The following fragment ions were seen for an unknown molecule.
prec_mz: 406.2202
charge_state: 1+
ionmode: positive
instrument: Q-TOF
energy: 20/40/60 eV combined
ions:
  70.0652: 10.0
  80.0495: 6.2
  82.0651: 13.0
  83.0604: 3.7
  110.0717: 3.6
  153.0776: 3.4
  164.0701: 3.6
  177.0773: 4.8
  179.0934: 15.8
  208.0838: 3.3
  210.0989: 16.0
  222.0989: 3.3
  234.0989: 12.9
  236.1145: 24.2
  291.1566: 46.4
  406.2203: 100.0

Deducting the [M+H]+ adduct from the precursor gives 406.2202 - 1.0073 = 405.2129 Da.
Accurate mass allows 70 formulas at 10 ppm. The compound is C18H27N7O4 (+1.2 ppm, 9 rings plus double bonds).
Main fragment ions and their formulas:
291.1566 C13H19N6O2+, loss of C5H9NO2
236.1145 C10H14N5O2+, loss of C8H14N2O2
234.0989 C10H12N5O2+, loss of C8H16N2O2
210.0989 C8H12N5O2+, loss of C10H16N2O2
82.0651 C5H8N+, loss of C13H20N6O4
Which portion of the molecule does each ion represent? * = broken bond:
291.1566 *CN1CCN(c2nc3c(c(=O)n(C)c(=O)n3C)n2C)CC1
210.0989 *N(*)c1nc2c(c(=O)n(C)c(=O)n2C)n1C
Pretty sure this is 1,3,7-trimethyl-8-{4-[2-(morpholin-4-yl)-2-oxoethyl]piperazin-1-yl}-2,3,6,7-tetrahydro-1H-purine-2,6-dione, C18H27N7O4, SMILES C1CN(c2nc3c(c(=O)n(C)c(=O)n3C)n2C)CCN1CC(=O)N1CCOCC1.
